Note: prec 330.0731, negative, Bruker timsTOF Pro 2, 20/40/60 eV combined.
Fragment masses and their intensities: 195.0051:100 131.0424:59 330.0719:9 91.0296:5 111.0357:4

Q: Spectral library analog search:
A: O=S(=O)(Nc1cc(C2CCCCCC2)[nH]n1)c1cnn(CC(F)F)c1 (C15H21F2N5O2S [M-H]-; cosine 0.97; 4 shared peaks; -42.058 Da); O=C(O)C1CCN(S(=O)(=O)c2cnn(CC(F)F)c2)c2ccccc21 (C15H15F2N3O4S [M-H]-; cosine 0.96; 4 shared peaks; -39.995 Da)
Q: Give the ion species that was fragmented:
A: [M-H]-
Q: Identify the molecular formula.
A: C13H15F2N3O3S
Q: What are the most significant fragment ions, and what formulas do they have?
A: 195.0051 C5H5F2N2O2S-; 131.0424 C5H5F2N2-; 111.0357 C5H4FN2-; 91.0296 C5H3N2-
Q: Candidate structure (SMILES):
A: CCc1ccc(O)c(NS(=O)(=O)c2cnn(CC(F)F)c2)c1
